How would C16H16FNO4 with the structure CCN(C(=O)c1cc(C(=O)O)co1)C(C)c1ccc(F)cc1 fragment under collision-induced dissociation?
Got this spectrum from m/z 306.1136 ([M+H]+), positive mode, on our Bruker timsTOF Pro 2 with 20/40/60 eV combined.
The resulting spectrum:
184.0611   94 / 139.0037   42
123.0615   100 / 120.9937   3
103.0550   50 / 77.0400   12
CCS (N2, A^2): 245.7
